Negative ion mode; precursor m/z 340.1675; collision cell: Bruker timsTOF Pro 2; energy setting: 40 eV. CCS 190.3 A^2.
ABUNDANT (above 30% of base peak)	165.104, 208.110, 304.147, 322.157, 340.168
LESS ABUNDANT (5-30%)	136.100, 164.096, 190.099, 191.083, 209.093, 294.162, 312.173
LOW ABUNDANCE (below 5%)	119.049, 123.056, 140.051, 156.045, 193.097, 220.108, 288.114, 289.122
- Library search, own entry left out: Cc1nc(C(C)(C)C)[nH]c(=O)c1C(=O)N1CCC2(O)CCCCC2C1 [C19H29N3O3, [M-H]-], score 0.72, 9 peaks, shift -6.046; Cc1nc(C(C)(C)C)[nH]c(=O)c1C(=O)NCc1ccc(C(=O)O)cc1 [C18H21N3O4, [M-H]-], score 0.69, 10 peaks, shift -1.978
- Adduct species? [M-H]-
- Elemental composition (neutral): C19H23N3O3
- Losses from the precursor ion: H2O (water) to 322.157; H4O2 (two waters) to 304.147
- Structure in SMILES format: c1(C(=O)NC2c3ccccc3CC2O)c(C)nc(C(C)(C)C)[nH]c1=O
